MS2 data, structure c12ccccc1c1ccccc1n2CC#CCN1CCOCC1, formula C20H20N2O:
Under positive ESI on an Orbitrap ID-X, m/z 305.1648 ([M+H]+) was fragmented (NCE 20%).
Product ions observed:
86.0599 (35, C4H8NO+), 100.0755 (64, C5H10NO+), 108.0806 (53, C7H10N+), 110.0962 (21, C7H12N+), 138.0912 (143, C8H12NO+), 218.0964 (452, C16H12N+), 220.1121 (59, C16H14N+), 305.1646 (999, C20H21N2O+)
